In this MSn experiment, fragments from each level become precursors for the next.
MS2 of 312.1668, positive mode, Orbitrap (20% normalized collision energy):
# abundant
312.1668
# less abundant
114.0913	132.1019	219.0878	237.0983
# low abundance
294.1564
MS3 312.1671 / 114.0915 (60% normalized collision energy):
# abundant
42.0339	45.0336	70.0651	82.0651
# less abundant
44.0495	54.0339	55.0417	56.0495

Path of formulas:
C13H22N5O4+, minus C7H10N4O3 gives C6H12NO+
adduct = [M+H]+
formula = C13H21N5O4
class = Imidazopyrimidines / Purines and purine derivatives
name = Xanthinol
smiles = CN(CCO)CC(O)Cn1cnc2c1c(=O)n(C)c(=O)n2C
